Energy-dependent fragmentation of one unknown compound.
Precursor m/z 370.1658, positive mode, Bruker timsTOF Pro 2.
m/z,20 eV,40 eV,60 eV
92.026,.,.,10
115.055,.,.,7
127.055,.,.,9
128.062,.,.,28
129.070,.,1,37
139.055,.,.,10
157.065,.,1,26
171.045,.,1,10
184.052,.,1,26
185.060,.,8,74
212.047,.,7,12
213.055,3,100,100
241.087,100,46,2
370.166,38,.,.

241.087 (C15H13O3+) is most intense at low collision energy but is overtaken by 213.055 (C13H9O3+) at high collision energy.
1. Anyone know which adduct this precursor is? [M+H]+
2. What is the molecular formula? C21H23NO5
3. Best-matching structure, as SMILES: CCOc1ccccc1Oc1ccccc1C(=O)N1CCC(C(=O)O)CC1
